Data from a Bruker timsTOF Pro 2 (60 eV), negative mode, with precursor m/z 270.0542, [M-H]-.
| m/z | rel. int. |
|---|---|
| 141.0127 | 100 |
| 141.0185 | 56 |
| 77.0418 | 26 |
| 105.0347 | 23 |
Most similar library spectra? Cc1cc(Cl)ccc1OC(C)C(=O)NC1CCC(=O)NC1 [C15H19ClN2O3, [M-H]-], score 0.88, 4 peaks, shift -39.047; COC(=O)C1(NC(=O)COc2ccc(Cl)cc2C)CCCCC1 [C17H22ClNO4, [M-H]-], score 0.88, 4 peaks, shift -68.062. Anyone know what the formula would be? C12H14ClNO4. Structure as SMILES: CN(CC(=O)O)C(=O)COc1ccc(Cl)cc1C.
